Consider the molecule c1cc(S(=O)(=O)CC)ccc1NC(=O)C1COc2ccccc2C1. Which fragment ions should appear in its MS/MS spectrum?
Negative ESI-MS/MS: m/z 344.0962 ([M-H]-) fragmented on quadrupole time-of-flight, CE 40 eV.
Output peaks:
# DOMINANT (30-100%)
119.050,147.045,155.004,184.044
# INTERMEDIATE (5-30%)
91.042,107.038,133.066
# MINOR (0-5%)
145.029
Collision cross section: 186.6
